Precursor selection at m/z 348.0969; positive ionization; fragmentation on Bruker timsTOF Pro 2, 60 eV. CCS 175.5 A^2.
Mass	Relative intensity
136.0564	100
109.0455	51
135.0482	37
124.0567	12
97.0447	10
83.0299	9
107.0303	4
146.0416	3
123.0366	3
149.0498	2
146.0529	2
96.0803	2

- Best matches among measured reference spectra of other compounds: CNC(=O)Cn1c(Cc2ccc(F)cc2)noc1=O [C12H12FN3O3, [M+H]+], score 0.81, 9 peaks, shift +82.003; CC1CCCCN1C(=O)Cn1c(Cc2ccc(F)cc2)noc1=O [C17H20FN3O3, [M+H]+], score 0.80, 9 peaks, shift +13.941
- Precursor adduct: [M+H]+
- Anyone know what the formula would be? C14H13F4N3O3
- Interpreted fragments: 136.0564 C5H8F2NO+, 124.0567 C4H8F2NO+, 107.0303 C4H5F2O+, 97.0447 C6H6F+
- Assigned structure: CN(CC(F)(F)F)C(=O)Cn1c(Cc2ccc(F)cc2)noc1=O
